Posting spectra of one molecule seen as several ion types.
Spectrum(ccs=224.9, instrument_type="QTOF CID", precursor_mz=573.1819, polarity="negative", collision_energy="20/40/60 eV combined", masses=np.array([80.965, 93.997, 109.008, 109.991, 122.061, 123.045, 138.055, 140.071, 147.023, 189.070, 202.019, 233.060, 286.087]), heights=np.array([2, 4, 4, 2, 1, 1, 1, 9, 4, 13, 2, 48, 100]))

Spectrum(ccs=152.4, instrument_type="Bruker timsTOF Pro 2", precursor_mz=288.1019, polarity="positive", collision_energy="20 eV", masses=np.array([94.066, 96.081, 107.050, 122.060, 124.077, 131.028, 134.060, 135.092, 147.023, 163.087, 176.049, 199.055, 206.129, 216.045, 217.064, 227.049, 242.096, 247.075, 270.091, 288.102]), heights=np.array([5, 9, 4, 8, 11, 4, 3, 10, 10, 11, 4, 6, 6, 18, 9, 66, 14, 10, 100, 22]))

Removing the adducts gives 287.0946 from 573.1819 as [2M-H]-; 287.0946 from 288.1019 as [M+H]+.
FORMULA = C11H17N3O4S
FRAGMENTS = from the [2M-H]- precursor, 286.087 C11H16N3O4S-, 233.060 C8H13N2O4S-, 189.070 C7H13N2O2S-, 140.071 C7H10NO2-, 109.008 CH5N2O2S-
SMILES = CC1C2CN(S(=O)(=O)N(C)CCC#N)C1(C(=O)O)C2
NAME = rac-(1R,4S,5S)-2-[(2-cyanoethyl)(methyl)sulfamoyl]-5-methyl-2-azabicyclo[2.1.1]hexane-1-carboxylic acid
